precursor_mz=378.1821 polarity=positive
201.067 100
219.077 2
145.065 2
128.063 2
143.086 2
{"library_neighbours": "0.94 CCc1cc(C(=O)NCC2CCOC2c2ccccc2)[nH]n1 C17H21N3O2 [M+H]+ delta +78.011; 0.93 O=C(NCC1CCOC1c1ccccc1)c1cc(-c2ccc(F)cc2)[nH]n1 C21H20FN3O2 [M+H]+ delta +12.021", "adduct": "[M+H]+", "formula": "C22H23N3O3", "name": "3-(3-methoxyphenyl)-N-{[(2R,3S)-2-phenyloxolan-3-yl]methyl}-1H-pyrazole-5-carboxamide", "smiles": "COc1cccc(-c2cc(C(=O)NCC3CCOC3c3ccccc3)[nH]n2)c1", "instrument": "Bruker timsTOF Pro 2", "collision_energy": "40 eV", "ccs": "196.7"}
